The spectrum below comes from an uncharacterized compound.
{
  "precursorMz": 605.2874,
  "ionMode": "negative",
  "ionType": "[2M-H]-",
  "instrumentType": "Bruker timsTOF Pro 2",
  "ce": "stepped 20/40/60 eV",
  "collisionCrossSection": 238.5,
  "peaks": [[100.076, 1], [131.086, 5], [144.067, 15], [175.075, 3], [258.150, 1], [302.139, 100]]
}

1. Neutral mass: 303.1471
2. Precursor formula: C34H41N2O8-
3. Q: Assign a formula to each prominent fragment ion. 302.139 C17H20NO4-; 144.067 C6H10NO3-; 131.086 C10H11-
4. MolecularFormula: C17H21NO4
5. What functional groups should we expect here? carboxylic acid; amide; benzene ring; morpholine
6. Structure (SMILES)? O=C(O)CC1CN(C(=O)C2CCCc3ccccc32)CCO1
